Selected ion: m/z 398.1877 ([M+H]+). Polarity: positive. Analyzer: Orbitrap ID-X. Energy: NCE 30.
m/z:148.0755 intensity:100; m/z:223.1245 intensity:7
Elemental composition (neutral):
C22H24FN3O3
Elemental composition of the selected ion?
C22H25FN3O3+
Can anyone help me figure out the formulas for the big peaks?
223.1245 C12H16FN2O+, 148.0755 C9H10NO+
Annotation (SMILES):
O=C(NC1CCN(C(=O)C2NCCOc3ccccc32)CC1)c1ccc(F)cc1
